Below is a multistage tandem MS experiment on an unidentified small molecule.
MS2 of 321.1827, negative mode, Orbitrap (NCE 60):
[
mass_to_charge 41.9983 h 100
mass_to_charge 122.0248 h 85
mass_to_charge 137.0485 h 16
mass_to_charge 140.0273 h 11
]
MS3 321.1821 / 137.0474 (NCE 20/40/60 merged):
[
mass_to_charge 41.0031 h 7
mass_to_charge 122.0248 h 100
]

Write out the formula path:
C17H25N2O4-, minus C10H18NO2 gives C7H7NO2-
Adduct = [M-H]-
Formula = C17H26N2O4
Smiles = COc1ccc(NC(=O)NCC(O)C2CCCCC2)c(OC)c1
